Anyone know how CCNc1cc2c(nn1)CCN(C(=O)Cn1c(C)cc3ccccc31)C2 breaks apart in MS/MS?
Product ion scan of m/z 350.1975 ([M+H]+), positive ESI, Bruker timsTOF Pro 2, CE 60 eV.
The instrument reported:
105.045 (59, C6H5N2+), 122.072 (101, C6H8N3+), 132.056 (61, C7H6N3+), 134.072 (146, C7H8N3+), 143.073 (125, C10H9N+), 144.081 (682, C10H10N+), 147.067 (289, C7H7N4+), 148.075 (368), 149.083 (277, C7H9N4+), 150.104 (60, C8H12N3+), 176.106 (405), 177.114 (999, C9H13N4+)
CCS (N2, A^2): 174.4
